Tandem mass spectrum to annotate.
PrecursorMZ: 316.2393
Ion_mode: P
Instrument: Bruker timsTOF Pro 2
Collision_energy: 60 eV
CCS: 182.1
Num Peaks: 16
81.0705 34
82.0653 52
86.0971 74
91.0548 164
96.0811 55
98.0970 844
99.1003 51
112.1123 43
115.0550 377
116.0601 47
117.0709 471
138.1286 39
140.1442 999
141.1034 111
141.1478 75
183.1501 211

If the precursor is [M+H]+, then M = 316.2393 - 1.0073 = 315.2320 Da.
8 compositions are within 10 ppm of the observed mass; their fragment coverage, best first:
C19H29N3O +3.0 ppm, 95%
C16H30FN3O2 -0.6 ppm, 68%
C16H33N3OS -7.6 ppm, 68%
Taking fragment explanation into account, C19H29N3O ranks highest (+3.0 ppm; RDBE 7).
Explained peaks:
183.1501 C10H19N2O+, loss of C9H11N
141.1034 C7H13N2O+, loss of C12H17N
140.1442 C9H18N+, loss of C10H12N2O
117.0709 C9H9+, loss of C10H21N3O
115.0550 C9H7+, loss of C10H23N3O
98.0970 C6H12N+, loss of C13H18N2O
91.0548 C7H7+, loss of C12H23N3O; benzyl/tropylium
Q: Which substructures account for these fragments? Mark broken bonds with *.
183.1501 *C(=O)NCC1CCN(CCC)CC1
141.1034 *C(=O)NCC1CCN(*)CC1
140.1442 *CC1CCN(CCC)CC1
117.0709 *C1Cc2ccccc2C1
The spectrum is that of 3-(2,3-dihydro-1H-inden-2-yl)-1-[(1-propylpiperidin-4-yl)methyl]urea, C19H29N3O, SMILES C1CC(CNC(=O)NC2Cc3ccccc3C2)CCN1CCC.
